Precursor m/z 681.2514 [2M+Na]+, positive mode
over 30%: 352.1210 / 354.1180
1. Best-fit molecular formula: C15H21ClFN3O2
2. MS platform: Bruker timsTOF Pro 2
3. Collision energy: 20 eV
4. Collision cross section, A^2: 249.8
